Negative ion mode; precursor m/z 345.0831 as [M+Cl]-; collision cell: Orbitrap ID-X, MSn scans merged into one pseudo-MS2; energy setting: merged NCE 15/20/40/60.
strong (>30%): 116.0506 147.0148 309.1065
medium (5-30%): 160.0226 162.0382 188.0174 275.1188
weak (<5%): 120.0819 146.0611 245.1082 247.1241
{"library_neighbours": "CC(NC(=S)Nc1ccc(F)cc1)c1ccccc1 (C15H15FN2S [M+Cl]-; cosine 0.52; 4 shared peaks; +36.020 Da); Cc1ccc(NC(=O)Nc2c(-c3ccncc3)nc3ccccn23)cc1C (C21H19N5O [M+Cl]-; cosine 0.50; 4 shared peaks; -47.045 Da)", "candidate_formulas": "C18H18N2OS (-0.9 ppm), C16H20FO3P (+0.9 ppm), C15H19FN2O2S (-4.6 ppm); 22 CHNOPSFCl formulas within 5 ppm", "formula": "C18H18N2OS", "precursor_ion": "C18H18ClN2OS-", "smiles": "Cc1cc(C)cc(NC(=O)CSc2c[nH]c3ccccc23)c1", "name": "N-(3,5-dimethylphenyl)-2-(1H-indol-3-ylsulfanyl)acetamide"}
